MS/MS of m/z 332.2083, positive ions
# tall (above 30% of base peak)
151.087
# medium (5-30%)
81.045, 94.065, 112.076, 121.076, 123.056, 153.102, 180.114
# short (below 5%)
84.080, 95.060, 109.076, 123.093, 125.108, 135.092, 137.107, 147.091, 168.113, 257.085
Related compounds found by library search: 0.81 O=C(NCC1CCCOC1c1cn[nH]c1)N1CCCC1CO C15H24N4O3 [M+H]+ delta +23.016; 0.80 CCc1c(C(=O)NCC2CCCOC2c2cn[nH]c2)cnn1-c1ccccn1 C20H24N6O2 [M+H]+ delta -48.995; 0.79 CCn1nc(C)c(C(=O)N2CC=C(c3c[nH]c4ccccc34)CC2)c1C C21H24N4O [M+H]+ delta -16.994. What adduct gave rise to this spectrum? [M+H]+. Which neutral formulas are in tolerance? C9H27ClFN9O (-0.3 ppm), C17H25N5O2 (+0.6 ppm), C12H28F3N5S (-2.2 ppm); 16 CHNOPSFCl formulas within 10 ppm. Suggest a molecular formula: C17H25N5O2. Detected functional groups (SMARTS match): amide; pyrazole. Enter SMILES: CCn1nc(C)c(C(=O)NCC2CCCOC2c2cn[nH]c2)c1C. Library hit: 1-ethyl-3,5-dimethyl-N-{[(2R,3S)-2-(1H-pyrazol-4-yl)oxan-3-yl]methyl}-1H-pyrazole-4-carboxamide. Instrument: Bruker timsTOF Pro 2. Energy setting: 40 eV. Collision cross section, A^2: 183.8.
